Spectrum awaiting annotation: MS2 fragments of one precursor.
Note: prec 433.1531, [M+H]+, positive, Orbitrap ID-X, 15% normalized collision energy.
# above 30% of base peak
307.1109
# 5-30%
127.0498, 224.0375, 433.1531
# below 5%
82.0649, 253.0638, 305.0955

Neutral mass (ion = [M+H]+): 433.1531 - 1.0073 = 432.1458 Da.
110 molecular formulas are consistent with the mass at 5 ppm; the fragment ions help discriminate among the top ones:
C21H17FN8O2 -0.1 ppm, 100%
C17H22F2N4O7 +0.4 ppm, 100%
C20H24N4O5S -2.1 ppm, 100%
Coverage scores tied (C20H24N4O5S, C21H17FN8O2); formula set to C20H24N4O5S (-2.1 ppm, RDBE 11).
Peak-by-peak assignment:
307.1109 C15H19N2O3S+, loss of C5H6N2O2
253.0638 C11H13N2O3S+, loss of C9H12N2O2
224.0375 C10H10NO3S+, loss of C10H15N3O2
127.0498 C5H7N2O2+, loss of C15H18N2O3S
82.0649 C5H8N+, loss of C15H17N3O5S
Which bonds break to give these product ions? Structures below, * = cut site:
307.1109 *C1CCN(S(=O)(=O)c2ccc3c(c2)CCN3C(C)=O)CC1
224.0375 *S(=O)(=O)c1ccc2c(c1)CCN2C(C)=O
127.0498 *Oc1ncc(OC)cn1
82.0649 *C1CCN(*)CC1
Pretty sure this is COc1cnc(OC2CCN(S(=O)(=O)c3ccc4c(c3)CCN4C(C)=O)CC2)nc1 - formula checks out as C20H24N4O5S.
